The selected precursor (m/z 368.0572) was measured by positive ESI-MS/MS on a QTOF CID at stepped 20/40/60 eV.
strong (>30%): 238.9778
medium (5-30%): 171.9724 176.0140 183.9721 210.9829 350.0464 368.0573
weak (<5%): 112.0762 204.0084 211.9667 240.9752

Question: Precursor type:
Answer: [M+H]+
Question: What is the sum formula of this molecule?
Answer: C16H15Cl2N3O3
Question: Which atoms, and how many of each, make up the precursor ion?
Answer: C16H16Cl2N3O3+
Question: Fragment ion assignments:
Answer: 350.0464 C16H14Cl2N3O2+; 238.9778 C10H5Cl2N2O+; 210.9829 C9H5Cl2N2+
Question: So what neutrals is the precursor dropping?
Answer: H2O (water) to 350.0464
Question: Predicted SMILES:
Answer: c1(-n2cc(C(=O)N3CCCC(C(=O)O)C3)cn2)ccc(Cl)cc1Cl
